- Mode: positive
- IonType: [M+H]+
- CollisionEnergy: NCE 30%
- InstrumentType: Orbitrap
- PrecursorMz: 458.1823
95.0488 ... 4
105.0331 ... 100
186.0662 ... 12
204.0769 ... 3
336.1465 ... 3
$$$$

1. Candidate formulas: C25H23N5O4 (0.0 ppm), C19H28ClF4N3O3 (-1.1 ppm), C16H29ClFN5O7 (+2.3 ppm), C15H29FN5O8P (+2.7 ppm), C24H28ClN3O4 (-4.0 ppm); 101 CHNOPSFCl formulas within 5 ppm
2. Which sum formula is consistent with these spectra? C25H23N5O4
3. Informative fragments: 105.0331 = benzoyl
4. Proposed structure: COc1cc(NC(=O)c2nn(-c3ccccc3)nc2C)c(OC)cc1NC(=O)c1ccccc1
